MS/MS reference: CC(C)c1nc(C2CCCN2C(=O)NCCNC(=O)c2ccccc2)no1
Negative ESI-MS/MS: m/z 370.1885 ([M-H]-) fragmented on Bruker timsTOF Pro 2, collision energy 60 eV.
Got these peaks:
111.057 100
86.061 21
93.048 13
180.114 8
Collision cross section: 190.7
